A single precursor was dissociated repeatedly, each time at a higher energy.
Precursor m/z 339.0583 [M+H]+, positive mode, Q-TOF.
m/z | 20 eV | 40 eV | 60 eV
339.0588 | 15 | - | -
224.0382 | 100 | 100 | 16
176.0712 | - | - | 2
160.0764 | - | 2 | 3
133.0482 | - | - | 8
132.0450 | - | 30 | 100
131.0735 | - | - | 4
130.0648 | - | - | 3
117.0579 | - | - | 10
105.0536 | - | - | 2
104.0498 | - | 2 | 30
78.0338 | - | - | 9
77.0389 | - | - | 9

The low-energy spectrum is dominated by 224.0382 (C10H10NO3S+), the high-energy spectrum by 132.0450 (C8H6NO+).
{"fragments": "224.0382 C10H10NO3S+; 132.0450 C8H6NO+; 104.0498 C7H6N+", "formula": "C13H14N4O3S2", "name": "4-(1,1-dioxo-1lambda6,2-thiazolidin-2-yl)-N-(5-methyl-1,3,4-thiadiazol-2-yl)benzamide", "smiles": "Cc1nnc(NC(=O)c2ccc(N3CCCS3(=O)=O)cc2)s1"}
